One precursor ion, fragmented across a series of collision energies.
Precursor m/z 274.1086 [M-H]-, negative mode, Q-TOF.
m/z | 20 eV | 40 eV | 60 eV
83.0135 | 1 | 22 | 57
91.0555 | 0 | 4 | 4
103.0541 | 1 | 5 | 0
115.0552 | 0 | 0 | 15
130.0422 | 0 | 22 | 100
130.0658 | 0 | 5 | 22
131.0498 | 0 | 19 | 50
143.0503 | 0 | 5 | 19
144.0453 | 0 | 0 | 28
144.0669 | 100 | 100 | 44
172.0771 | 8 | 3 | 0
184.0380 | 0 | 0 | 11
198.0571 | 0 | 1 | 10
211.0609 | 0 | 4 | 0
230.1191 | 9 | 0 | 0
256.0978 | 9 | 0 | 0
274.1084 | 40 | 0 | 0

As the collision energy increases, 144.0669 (C6H10NO3-) gives way to 130.0422 (C9H6O-) as the dominant ion.
Which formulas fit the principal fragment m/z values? 198.0571 C12H8NO2-; 144.0669 C6H10NO3-; 144.0453 C9H6NO-; 143.0503 C10H7O-; 131.0498 C9H7O-; 130.0658 C9H8N-; 130.0422 C9H6O-; 115.0552 C9H7-. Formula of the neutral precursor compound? C15H17NO4. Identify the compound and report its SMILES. O=C(O)CC1COCCN1C(=O)C1Cc2ccccc21.
